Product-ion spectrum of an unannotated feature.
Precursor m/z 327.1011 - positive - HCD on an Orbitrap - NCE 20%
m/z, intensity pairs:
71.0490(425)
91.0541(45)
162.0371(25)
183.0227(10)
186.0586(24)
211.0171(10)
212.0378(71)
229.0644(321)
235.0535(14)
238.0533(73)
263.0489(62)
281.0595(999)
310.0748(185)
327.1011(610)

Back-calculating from [M+H]+, 327.1011 - 1.0073 yields a neutral mass of 326.0938 Da.
Considering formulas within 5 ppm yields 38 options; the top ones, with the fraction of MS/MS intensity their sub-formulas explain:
C14H18N2O5S +0.6 ppm, 100%
C12H20F2N2O2S2 +1.2 ppm, 98%
C16H15N4O2P +1.7 ppm, 97%
Fragments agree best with C14H18N2O5S, which has 7 rings plus double bonds and a +0.6 ppm error.
Diagnostic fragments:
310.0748 C14H16NO5S+, loss of ammonia (H3N)
281.0595 C12H13N2O4S+, loss of ethanol (C2H6O)
263.0489 C12H11N2O3S+, loss of C2H8O2
238.0533 C11H12NO3S+, loss of C3H7NO2
229.0644 C9H13N2O3S+, loss of C5H6O2
212.0378 C9H10NO3S+, loss of C5H9NO2
71.0490 C4H7O+, loss of C10H12N2O4S
The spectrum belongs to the C14H18N2O5S compound CCOC(=O)c1sc(NC(=O)C2CCCO2)c(C(N)=O)c1C.
